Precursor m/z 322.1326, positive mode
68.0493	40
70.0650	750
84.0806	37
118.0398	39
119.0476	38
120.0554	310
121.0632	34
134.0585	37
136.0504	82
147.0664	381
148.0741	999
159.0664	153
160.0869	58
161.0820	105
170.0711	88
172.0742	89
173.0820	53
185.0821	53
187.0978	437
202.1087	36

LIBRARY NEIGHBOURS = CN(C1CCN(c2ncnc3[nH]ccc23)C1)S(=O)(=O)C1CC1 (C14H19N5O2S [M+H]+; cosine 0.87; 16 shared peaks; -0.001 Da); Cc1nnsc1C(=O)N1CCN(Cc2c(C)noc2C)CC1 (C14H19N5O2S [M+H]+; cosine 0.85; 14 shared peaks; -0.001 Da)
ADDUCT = [M+H]+
FORMULA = C14H19N5O2S
INSTRUMENT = Orbitrap ID-X
COLLISION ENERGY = 60% (normalized)
